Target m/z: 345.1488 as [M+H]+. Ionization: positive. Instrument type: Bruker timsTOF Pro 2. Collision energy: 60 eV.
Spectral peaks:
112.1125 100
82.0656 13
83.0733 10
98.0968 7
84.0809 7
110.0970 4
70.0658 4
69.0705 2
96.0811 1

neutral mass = 344.1406
precursor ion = C15H25N2O5S+
fragments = 112.1125 C7H14N+; 83.0733 C5H9N+; 82.0656 C5H8N+
diagnostic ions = 84.0809 = tetrahydropyridinium (piperidine type)
formula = C15H24N2O5S
rdbe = 5
groups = carboxylic acid; tertiary amine; sulfonamide; piperidine; furan
smiles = Cc1oc(C)c(S(=O)(=O)N(C)CC2CCN(C)CC2)c1C(=O)O
name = 2,5-dimethyl-4-{methyl[(1-methylpiperidin-4-yl)methyl]sulfamoyl}furan-3-carboxylic acid
